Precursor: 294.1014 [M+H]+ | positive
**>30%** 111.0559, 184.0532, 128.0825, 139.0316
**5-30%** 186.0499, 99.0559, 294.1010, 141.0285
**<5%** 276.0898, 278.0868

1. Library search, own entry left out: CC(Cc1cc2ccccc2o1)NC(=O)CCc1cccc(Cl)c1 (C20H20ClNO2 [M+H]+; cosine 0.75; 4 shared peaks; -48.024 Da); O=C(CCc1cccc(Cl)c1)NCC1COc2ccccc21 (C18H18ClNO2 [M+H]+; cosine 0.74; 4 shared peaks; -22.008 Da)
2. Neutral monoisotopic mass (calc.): 293.0931
3. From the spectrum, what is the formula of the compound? C14H16ClN3O2
4. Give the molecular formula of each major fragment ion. 184.0532 C9H11ClNO+, 139.0316 C8H8Cl+, 128.0825 C5H10N3O+, 111.0559 C5H7N2O+, 99.0559 C4H7N2O+
5. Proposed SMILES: Cc1noc(CCNC(=O)Cc2ccc(C)c(Cl)c2)n1
6. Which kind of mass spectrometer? Bruker timsTOF Pro 2
7. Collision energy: 20 eV
8. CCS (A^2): 169.7
